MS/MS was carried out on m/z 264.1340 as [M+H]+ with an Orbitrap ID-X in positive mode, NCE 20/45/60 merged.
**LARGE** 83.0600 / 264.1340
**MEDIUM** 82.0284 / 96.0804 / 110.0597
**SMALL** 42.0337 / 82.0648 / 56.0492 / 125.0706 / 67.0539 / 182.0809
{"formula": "C13H17N3O3", "smiles": "Cn1cncc1C1C(C(=O)O)CCC(=O)N1C1CC1", "name": "rac-(2R,3R)-1-cyclopropyl-2-(1-methyl-1H-imidazol-5-yl)-6-oxopiperidine-3-carboxylic acid"}
